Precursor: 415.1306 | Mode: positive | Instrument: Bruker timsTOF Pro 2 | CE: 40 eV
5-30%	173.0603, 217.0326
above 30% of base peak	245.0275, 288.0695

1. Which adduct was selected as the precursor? [M+H]+
2. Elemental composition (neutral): C19H21F3N2O3S
3. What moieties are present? amide, tertiary amine, benzene ring, thiophene, trifluoromethyl
4. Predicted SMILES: CCN(CCNC(=O)c1ccc(-c2ccc3c(c2)OCCO3)s1)CC(F)(F)F
